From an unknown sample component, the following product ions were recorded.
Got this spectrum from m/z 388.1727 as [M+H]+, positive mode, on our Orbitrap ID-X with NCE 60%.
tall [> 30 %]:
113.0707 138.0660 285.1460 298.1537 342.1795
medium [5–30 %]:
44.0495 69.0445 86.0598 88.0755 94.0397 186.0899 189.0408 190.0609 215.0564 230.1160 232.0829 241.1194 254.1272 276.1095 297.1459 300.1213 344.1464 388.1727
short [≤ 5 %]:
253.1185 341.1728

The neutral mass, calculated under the [M+H]+ assumption, is 388.1727 - 1.0073 = 387.1654 Da.
How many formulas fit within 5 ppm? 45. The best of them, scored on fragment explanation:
C17H21N7O4 -0.2 ppm, 100%
C13H26FN3O9 +0.3 ppm, 84%
C13H25F3N5O3P +1.8 ppm, 89%
C14H30FN3O4S2 -1.9 ppm, 90%
C13H28F2N5O2PS -3.9 ppm, 92%
Chosen: C17H21N7O4. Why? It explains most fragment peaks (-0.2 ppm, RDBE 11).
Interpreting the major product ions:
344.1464 C15H18N7O3+, loss of C2H4O
342.1795 C17H22N6O2+, loss of a nitro radical (NO2)
285.1460 C14H17N6O+, loss of C3H5NO3
241.1194 C12H13N6+, loss of C5H9NO4
232.0829 C10H10N5O2+, loss of C7H12N2O2
Substructures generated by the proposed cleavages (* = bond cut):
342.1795 *c1ccc(Nc2nc(N3CCOCC3)nc(N3CCOCC3)n2)cc1
Best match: O=[N+]([O-])c1ccc(Nc2nc(N3CCOCC3)nc(N3CCOCC3)n2)cc1 [C17H21N7O4]
